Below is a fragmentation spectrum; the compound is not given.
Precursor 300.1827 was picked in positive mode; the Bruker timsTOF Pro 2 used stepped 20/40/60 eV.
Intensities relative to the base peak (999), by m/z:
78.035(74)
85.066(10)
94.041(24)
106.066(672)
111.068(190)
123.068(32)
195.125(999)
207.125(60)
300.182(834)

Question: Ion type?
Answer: [M+H]+
Question: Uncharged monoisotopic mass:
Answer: 299.1746
Question: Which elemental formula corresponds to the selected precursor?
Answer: C16H22N5O+
Question: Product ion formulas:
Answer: 207.125 C10H15N4O+, 195.125 C9H15N4O+, 123.068 C5H7N4+, 111.068 C4H7N4+, 106.066 C7H8N+, 78.035 C5H4N+
Question: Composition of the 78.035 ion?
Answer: C5H4N+
Question: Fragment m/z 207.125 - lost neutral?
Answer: C6H7N
Question: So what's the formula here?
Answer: C16H21N5O
Question: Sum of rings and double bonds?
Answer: 9
Question: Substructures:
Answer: pyridine; pyrimidine
Question: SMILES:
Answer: c1ccc(CCNc2nccc(NC3CCCOC3)n2)nc1
Question: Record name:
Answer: N4-(oxan-3-yl)-N2-[2-(pyridin-2-yl)ethyl]pyrimidine-2,4-diamine
